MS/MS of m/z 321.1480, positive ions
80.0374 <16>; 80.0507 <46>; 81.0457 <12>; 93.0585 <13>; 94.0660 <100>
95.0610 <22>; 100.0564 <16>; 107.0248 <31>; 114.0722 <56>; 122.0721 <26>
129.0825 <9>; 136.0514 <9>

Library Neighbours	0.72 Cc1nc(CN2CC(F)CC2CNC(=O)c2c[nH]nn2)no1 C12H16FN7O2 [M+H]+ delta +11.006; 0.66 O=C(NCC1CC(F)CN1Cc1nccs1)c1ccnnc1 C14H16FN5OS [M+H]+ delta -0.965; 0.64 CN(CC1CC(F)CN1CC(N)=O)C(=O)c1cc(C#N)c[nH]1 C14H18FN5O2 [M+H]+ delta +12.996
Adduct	[M+H]+
Formula	C14H17FN6O2
Fragments	129.0825 C6H10FN2+; 114.0722 C6H9FN+; 100.0564 C5H7FN+; 80.0374 C4H4N2+
Smiles	Cc1nc(CN2CC(F)CC2CNC(=O)c2ccnnc2)no1
Instrument	Bruker timsTOF Pro 2
Collision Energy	60 eV
Ccs	174.2
